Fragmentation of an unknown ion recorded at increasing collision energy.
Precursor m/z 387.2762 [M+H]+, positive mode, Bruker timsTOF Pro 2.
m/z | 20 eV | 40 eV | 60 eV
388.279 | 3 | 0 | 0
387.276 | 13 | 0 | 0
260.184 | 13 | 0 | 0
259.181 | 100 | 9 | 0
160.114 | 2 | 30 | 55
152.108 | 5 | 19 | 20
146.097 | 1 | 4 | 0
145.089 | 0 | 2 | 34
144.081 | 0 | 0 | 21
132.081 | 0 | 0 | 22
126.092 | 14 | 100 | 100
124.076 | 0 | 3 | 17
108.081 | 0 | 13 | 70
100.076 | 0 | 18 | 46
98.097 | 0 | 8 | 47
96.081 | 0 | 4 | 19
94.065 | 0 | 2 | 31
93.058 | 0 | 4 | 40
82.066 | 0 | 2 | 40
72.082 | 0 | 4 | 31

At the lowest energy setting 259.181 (C16H23N2O+) is the base peak; at the highest, 126.092 (C7H12NO+) is.
FORMULA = C22H34N4O2
SMILES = NC(=O)C1CCCN(Cc2ccccc2NC2CCN(C3CCOC3)CC2)C1
NAME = 1-[(2-{[1-(oxolan-3-yl)piperidin-4-yl]amino}phenyl)methyl]piperidine-3-carboxamide
